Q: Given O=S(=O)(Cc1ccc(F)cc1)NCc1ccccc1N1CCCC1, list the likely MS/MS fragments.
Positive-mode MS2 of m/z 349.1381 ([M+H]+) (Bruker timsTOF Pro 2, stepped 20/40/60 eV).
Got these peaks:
349.138 / 11.4, 160.113 / 100.0, 158.097 / 4.4, 130.066 / 2.1, 118.065 / 10.9
117.058 / 2.9, 109.045 / 11.5, 91.055 / 8.6
